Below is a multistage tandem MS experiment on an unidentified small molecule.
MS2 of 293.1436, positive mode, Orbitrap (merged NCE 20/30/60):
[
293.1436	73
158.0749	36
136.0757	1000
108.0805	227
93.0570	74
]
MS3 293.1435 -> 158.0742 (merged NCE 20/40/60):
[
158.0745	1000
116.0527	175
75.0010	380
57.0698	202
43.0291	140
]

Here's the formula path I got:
C14H21N4OS+ -(C8H9NO)-> C6H12N3S+
{"adduct": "[M+H]+", "formula": "C14H20N4OS", "smiles": "n1c(C(C)(C)C)nsc1NCc1c(C)cc(C)[nH]c1=O"}
